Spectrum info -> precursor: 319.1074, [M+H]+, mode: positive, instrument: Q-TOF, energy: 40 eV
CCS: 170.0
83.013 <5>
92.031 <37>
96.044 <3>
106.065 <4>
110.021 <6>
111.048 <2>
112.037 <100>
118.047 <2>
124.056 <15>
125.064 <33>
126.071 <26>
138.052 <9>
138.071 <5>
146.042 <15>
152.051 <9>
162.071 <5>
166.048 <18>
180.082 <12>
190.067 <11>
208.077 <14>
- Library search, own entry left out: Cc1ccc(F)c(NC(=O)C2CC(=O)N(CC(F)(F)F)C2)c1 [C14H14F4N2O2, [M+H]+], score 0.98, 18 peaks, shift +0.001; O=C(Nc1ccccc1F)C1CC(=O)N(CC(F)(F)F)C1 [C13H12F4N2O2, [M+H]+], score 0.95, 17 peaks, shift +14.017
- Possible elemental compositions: C11H24ClO6P (+0.7 ppm), C14H14F4N2O2 (+3.1 ppm), C18H19ClO3 (-6.8 ppm), C15H10N8O (+7.4 ppm), C13H16F2N2O5 (-8.2 ppm); 71 CHNOPSFCl formulas within 10 ppm
- What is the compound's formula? C14H14F4N2O2
- Which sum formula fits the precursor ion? C14H15F4N2O2+
- Give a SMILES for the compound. Cc1ccc(NC(=O)C2CC(=O)N(CC(F)(F)F)C2)c(F)c1
